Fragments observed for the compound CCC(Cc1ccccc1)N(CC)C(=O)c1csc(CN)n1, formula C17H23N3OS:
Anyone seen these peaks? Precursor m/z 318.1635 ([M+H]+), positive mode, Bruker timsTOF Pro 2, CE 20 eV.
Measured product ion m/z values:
strong (>30%): 169.044 186.070
medium (5-30%): 91.055 318.164
weak (<5%): 133.102 141.012
Collision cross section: 171.6
